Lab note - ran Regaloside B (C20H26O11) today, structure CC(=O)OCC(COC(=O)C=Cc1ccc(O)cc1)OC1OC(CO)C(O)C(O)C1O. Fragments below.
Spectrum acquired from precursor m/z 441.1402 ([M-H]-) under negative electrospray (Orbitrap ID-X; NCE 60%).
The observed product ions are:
59.0132(24%); 71.0131(3%); 117.0340(15%); 118.0420(2%); 119.0495(37%); 145.0287(100%); 163.0392(22%)
